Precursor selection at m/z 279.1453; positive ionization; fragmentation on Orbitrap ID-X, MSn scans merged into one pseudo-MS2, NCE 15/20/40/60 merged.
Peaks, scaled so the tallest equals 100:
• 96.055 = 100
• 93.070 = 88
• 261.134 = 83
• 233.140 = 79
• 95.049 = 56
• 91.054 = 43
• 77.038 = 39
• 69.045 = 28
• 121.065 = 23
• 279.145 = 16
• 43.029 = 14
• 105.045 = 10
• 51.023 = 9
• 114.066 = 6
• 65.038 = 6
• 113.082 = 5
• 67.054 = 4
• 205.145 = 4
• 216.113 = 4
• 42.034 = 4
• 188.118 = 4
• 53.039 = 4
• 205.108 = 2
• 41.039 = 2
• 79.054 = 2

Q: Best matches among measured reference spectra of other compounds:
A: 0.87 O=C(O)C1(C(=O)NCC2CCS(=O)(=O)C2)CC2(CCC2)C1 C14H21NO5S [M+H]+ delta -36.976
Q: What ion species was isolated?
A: [M+H]+
Q: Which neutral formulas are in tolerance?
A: C13H18N4O3 (+0.5 ppm), C11H20F2N4S (+1.3 ppm), C13H26O2S2 (+2.2 ppm), C10H19FN4O4 (-3.6 ppm); 5 CHNOPSFCl formulas within 5 ppm
Q: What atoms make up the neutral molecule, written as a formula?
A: C13H18N4O3
Q: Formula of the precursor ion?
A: C13H19N4O3+
Q: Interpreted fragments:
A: 261.134 C13H17N4O2+; 96.055 C4H6N3+; 93.070 C7H9+
Q: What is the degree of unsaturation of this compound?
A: 7
Q: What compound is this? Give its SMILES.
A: Cn1ncc(CNC(=O)C2(C(=O)O)CC3(CCC3)C2)n1
